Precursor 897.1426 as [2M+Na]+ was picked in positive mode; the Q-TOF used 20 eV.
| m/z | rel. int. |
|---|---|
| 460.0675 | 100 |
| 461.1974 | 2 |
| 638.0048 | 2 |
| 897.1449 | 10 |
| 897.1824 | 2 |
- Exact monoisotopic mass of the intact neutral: 437.0769
- Which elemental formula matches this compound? C18H14F3N5O3S
